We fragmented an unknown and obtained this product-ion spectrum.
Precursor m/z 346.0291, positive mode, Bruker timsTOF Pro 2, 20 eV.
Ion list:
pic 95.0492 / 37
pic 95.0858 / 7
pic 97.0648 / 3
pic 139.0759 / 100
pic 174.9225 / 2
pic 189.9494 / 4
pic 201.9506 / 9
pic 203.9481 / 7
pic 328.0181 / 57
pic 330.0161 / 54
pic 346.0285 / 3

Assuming [M+H]+, subtracting the adduct gives 346.0291 - 1.0073 = 345.0218 Da for the neutral.
Allowing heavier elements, C13H16BrNO5 fits at +1.9 ppm (RDBE 6).
Candidate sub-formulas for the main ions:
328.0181 C13H15BrNO4+, loss of water (H2O)
201.9506 C6H5BrNO2+, loss of C7H12O3
189.9494 C5H5BrNO2+, loss of C8H12O3
139.0759 C8H11O2+, loss of C5H6BrNO3
95.0858 C7H11+, loss of C6H6BrNO5
95.0492 C6H7O+, loss of C7H10BrNO4
Annotation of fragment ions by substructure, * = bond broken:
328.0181 *C(=O)C(CNC(=O)c1ccc(Br)o1)C1CCOCC1
201.9506 *CNC(=O)c1ccc(Br)o1
189.9494 *NC(=O)c1ccc(Br)o1
139.0759 *CC(C(*)=O)C1CCOCC1
Match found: C13H16BrNO5 / O=C(NCC(C(=O)O)C1CCOCC1)c1ccc(Br)o1
Without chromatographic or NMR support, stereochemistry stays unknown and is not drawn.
